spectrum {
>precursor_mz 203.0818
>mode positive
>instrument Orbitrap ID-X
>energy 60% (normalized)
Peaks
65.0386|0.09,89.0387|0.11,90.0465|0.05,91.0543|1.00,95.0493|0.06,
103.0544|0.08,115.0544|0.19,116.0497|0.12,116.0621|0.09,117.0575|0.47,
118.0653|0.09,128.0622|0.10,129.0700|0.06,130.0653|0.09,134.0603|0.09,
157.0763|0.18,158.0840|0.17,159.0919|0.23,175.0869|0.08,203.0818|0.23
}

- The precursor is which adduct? [M+H]+
- State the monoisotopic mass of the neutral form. 202.0742
- Best-fit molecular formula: C11H10N2O2
- Which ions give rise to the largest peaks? 175.0869 C10H11N2O+, 159.0919 C10H11N2+, 158.0840 C10H10N2+, 157.0763 C10H9N2+
- Which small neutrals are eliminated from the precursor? CO (carbon monoxide) to 175.0869; CO2 (carbon dioxide) to 159.0919; CH2O2 (formic acid (or H2O + CO)) to 157.0763
- What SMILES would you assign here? Cc1nnc2ccc(C(=O)O)cc2c1C
